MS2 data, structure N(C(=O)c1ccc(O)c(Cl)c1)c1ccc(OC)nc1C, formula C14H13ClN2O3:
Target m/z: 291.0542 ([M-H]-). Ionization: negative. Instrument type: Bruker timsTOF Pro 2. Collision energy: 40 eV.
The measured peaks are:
(122.0488, 81) "C6H6N2O-", (125.9876, 58) "C6H3ClO-", (126.9957, 100) "C6H4ClO-", (153.9828, 20) "C7H3ClO2-"
CCS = 170.8
